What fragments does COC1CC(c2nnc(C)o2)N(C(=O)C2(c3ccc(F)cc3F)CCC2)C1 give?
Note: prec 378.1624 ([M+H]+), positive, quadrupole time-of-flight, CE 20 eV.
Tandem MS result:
85.0399 4 C3H5N2O+
100.0760 15 C5H10NO+
167.0677 100 C10H9F2+
184.1090 12
294.1312 16 C16H18F2NO2+
378.1632 35 C19H22F2N3O3+
Ion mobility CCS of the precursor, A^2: 182.7
